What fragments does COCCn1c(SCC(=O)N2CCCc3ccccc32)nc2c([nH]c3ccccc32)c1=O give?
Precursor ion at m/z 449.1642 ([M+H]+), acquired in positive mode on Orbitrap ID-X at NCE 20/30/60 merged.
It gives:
intense [>30%]: 316.0748 [C15H14N3O3S+] | moderate [5-30%]: 59.0489 [C3H7O+], 171.0550, 189.0655, 199.0498, 230.0379 [C11H8N3OS+], 258.0330 [C12H8N3O2S+] | faint [<5%]: 84.0805, 118.0648 [C8H8N+], 212.1281, 449.1635 [C24H25N4O3S+]
